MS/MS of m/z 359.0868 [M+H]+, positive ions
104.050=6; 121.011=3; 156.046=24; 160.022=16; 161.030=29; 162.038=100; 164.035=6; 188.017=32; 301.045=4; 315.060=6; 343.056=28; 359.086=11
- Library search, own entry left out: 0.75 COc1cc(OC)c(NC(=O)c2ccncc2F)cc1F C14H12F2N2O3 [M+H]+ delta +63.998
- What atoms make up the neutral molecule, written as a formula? C18H15FN2O3S
- What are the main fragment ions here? 188.017 C10H6NOS+, 162.038 C9H8NS+, 161.030 C9H7NS+
- Structure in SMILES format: COc1cc(F)c(NC(=O)c2cnc(-c3ccccc3)s2)cc1OC
- MS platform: Bruker timsTOF Pro 2
- Which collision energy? 40 eV
- CCS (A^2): 185.2
